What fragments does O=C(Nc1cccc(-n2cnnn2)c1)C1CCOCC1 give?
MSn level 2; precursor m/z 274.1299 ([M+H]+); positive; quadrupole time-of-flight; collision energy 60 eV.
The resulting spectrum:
63.023	62
65.038	90
67.055	92
78.034	272
80.050	533
85.066	47
90.034	528
91.055	55
92.050	105
93.058	105
105.044	999
106.053	56
107.061	466
117.045	709
118.052	114
130.065	91
132.056	620
133.064	274
134.071	511
170.073	44
CCS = 174.4
